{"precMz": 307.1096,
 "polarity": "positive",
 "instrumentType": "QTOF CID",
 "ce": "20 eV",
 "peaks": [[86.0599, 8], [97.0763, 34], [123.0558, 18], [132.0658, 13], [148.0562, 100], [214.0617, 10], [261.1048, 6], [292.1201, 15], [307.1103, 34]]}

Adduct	[M+H]+
Formula	C15H15FN2O4
Precursor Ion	C15H16FN2O4+
Fragments	148.0562 C9H7FN+, 132.0658 C5H10NO3+, 86.0599 C4H8NO+
Name	3-[2-(6-fluoro-1H-indol-3-yl)acetamido]oxolane-3-carboxylic acid
Smiles	O=C(Cc1c[nH]c2cc(F)ccc12)NC1(C(=O)O)CCOC1
